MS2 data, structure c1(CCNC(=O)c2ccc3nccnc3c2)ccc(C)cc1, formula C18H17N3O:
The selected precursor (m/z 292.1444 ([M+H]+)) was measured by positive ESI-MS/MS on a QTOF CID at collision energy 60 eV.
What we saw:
77.0400 26 C6H5+
78.0475 9 C6H6+
91.0553 96 C7H7+
93.0711 6 C7H9+
102.0355 73
103.0553 31 C8H7+
104.0630 26 C8H8+
115.0550 22 C9H7+
117.0710 36 C9H9+
119.0866 28 C9H11+
129.0458 100 C8H5N2+
157.0400 6 C9H5N2O+
